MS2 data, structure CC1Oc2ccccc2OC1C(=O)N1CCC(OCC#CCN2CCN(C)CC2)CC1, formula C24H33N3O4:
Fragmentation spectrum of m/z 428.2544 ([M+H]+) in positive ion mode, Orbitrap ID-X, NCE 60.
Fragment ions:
strong (>30%): 58.0648 70.0647 84.0804 113.1069 149.0592
medium (5-30%): 56.0492 98.0834 99.0911 133.0757 159.0411 161.0706 237.0804
